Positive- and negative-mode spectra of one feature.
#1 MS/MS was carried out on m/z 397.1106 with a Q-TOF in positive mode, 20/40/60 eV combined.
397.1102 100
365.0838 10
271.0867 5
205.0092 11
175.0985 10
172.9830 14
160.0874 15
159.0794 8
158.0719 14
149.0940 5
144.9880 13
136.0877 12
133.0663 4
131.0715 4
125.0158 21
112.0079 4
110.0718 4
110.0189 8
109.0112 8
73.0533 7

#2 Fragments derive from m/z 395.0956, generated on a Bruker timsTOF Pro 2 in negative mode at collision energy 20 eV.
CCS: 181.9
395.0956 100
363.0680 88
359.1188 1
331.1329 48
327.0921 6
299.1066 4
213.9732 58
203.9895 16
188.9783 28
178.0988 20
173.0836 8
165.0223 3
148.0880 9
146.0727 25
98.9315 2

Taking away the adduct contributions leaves 396.1033 from 397.1106 as [M+H]+; 396.1029 from 395.0956 as [M-H]-.
Q: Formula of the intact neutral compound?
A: C17H21ClN4O3S
Q: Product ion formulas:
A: from the [M+H]+ precursor, 172.9830 C7H6ClOS+, 160.0874 C9H10N3+, 158.0719 C9H8N3+, 144.9880 C6H6ClS+, 125.0158 C7H6Cl+
Q: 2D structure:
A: COC1CC(c2nc(C3CC3)n[nH]2)N(S(=O)(=O)c2c(C)cccc2Cl)C1
